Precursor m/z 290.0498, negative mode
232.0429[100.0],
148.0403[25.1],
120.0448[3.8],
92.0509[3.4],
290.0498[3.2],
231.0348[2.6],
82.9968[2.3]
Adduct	[M-H]-
Neutral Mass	291.0565
Candidate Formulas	C7H19ClN3O3PS (-0.9 ppm), C14H13NO4S (+1.9 ppm), C8H15F2NO6S (-6.0 ppm), C8H16Cl2FN3O3 (+6.2 ppm), C12H16ClFNO2P (-7.0 ppm); 45 CHNOPSFCl formulas within 10 ppm
Formula	C14H13NO4S
Fragments	232.0429 C12H10NO2S-, 148.0403 C8H6NO2-, 120.0448 C7H6NO-, 92.0509 C6H6N-
Rdbe	9
Smiles	Cc1cc(OCC(=O)O)ccc1NC(=O)c1cccs1
Instrument	Bruker timsTOF Pro 2
Collision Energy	stepped 20/40/60 eV
Ccs	178.3
